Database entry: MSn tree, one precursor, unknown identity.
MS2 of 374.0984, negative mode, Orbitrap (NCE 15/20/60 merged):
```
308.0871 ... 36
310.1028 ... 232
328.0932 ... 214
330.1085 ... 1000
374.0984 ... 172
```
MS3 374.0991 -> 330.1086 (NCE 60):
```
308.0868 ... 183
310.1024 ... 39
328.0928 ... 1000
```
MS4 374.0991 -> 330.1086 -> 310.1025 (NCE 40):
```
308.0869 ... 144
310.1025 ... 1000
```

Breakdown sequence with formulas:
C23H14F2NO2- -(CO2)-> C22H14F2N- -(FH)-> C22H13FN-
Adduct: [M-H]-
Formula: C23H15F2NO2
Class: Phenylquinolines
Smiles: c1(-c2ccc(-c3nc4ccc(F)cc4c(C(=O)O)c3C)cc2)ccccc1F
Name: Brequinar
